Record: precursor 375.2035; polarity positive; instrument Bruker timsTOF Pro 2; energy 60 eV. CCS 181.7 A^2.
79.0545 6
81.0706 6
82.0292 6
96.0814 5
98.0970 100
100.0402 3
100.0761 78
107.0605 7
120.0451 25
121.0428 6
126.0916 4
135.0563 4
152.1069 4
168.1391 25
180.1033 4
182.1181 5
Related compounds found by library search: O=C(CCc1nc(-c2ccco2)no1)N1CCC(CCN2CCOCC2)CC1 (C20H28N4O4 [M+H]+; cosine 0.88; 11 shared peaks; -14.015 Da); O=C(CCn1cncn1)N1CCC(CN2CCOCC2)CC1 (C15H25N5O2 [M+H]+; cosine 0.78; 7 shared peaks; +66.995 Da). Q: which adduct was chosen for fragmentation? [M+H]+. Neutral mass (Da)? 374.1954. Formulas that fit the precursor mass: C19H32ClFN2S (+0.9 ppm), C11H28ClFN8O3 (+1.4 ppm), C19H26N4O4 (+2.2 ppm), C20H27FN4S (+5.8 ppm); 64 CHNOPSFCl formulas within 10 ppm. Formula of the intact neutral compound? C19H26N4O4. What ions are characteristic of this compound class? 100.0761 = methylene-morpholinium. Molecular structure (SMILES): O=C(CCc1nc(-c2ccco2)no1)N1CCC(CN2CCOCC2)CC1.
